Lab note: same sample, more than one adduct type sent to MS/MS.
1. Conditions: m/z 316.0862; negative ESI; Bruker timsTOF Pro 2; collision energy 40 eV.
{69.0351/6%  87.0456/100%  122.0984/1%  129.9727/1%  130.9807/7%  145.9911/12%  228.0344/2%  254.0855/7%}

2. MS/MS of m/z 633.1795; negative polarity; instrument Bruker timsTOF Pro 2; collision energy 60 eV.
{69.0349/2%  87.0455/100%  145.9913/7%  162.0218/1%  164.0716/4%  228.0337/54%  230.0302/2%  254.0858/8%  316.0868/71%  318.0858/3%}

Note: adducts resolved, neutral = 317.0935 from 316.0862 as [M-H]-, 317.0934 from 633.1795 as [2M-H]-.
Suggest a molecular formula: C13H19NO6S
Q: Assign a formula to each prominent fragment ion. from the [M-H]- precursor, 254.0855 C12H16NO3S-, 145.9911 C4H4NO3S-, 130.9807 C4H3O3S-, 87.0456 C4H7O2-, 69.0351 C4H5O-
Structure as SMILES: c1cocc1S(=O)(=O)N1CCC(O)(C(C)(C)C(=O)O)CC1
Proper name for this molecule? 2-[1-(furan-3-sulfonyl)-4-hydroxypiperidin-4-yl]-2-methylpropanoic acid
